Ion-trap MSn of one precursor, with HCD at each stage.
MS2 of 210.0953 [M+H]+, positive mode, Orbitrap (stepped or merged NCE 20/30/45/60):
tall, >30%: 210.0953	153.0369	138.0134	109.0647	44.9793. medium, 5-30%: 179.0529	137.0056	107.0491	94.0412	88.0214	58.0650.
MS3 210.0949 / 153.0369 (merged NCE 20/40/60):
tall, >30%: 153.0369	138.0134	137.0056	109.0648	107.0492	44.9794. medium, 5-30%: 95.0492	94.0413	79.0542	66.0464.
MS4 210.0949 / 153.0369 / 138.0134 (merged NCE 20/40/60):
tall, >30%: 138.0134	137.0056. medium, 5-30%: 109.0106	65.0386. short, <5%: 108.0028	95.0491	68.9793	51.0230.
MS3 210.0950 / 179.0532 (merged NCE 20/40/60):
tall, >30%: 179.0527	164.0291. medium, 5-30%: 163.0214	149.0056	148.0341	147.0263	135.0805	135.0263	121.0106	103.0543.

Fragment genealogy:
C11H16NOS+, minus C3H7N gives C8H9OS+, minus CH3 gives C7H6OS+
C11H16NOS+, minus CH5N gives C10H11OS+
1. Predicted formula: C11H15NOS
2. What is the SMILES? COc1ccc2c(c1)CN(C)CCS2
